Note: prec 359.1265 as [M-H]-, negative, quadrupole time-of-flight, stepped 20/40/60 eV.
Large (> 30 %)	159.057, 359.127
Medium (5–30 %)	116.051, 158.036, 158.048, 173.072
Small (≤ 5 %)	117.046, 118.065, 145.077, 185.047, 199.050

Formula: C19H16N6O2
Smiles: c1ncn(-c2ccc(NC(=O)Cn3cnc4c(C)cccc4c3=O)cc2)n1
